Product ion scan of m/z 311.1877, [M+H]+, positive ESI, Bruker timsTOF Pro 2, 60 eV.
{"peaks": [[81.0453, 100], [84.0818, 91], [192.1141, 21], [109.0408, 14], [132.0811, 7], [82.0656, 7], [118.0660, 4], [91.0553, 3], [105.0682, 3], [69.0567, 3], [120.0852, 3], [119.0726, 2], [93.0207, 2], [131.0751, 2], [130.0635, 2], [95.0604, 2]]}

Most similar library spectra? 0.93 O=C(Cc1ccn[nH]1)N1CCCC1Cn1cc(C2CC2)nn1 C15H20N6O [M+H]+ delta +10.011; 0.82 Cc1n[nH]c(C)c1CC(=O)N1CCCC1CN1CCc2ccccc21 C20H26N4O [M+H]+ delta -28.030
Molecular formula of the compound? C18H22N4O
IHD? 10
Identify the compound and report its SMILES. O=C(Cc1ccn[nH]1)N1CCCC1CN1CCc2ccccc21
Annotated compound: 1-{2-[(2,3-dihydro-1H-indol-1-yl)methyl]pyrrolidin-1-yl}-2-(1H-pyrazol-5-yl)ethan-1-one
